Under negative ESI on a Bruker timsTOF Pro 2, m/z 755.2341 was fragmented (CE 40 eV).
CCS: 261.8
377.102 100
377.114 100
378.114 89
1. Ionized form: [2M-H]-
2. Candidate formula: C19H17F3N2O3
